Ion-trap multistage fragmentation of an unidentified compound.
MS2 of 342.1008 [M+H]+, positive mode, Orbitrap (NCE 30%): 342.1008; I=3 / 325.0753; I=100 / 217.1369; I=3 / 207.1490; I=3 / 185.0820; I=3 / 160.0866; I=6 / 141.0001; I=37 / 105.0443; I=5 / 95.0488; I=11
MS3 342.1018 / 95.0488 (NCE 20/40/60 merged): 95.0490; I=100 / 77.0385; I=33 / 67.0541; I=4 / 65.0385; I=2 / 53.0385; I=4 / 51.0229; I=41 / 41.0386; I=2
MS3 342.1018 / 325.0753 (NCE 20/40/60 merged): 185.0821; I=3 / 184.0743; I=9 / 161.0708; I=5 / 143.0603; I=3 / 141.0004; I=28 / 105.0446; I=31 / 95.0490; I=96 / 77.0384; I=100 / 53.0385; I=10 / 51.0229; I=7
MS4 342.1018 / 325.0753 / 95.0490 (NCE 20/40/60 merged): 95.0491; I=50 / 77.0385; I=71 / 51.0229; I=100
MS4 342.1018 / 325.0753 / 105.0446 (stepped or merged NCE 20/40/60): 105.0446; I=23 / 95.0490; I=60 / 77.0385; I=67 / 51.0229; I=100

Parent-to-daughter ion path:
C16H16N5O2S+, minus H3N gives C16H13N4O2S+
Formula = C16H15N5O2S
Name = 2-(benzenesulfonyl)-1-(4-methylquinazolin-2-yl)guanidine
Smiles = Cc1nc(NC(N)=NS(=O)(=O)c2ccccc2)nc2ccccc12
